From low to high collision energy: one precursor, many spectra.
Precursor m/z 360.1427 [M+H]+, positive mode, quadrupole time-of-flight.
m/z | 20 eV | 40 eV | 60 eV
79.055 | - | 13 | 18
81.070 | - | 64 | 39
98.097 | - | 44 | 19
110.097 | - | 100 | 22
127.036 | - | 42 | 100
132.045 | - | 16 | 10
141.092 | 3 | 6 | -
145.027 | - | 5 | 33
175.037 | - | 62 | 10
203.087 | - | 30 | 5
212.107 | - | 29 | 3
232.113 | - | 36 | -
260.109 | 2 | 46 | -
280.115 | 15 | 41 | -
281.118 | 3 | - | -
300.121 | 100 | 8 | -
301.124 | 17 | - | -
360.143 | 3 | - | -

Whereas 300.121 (C15H17F3NO2+) is the most intense fragment under gentle conditions, 127.036 (C7H5F2+) prevails under harsh ones.
Assign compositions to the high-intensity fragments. 300.121 C15H17F3NO2+, 212.107 C14H14NO+, 175.037 C8H6F3O+, 145.027 C7H4F3+, 132.045 C8H6NO+, 127.036 C7H5F2+, 110.097 C7H12N+, 98.097 C6H12N+. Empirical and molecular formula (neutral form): C17H20F3NO4. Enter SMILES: COC(=O)C1(NC(=O)COc2ccccc2C(F)(F)F)CCCCC1.
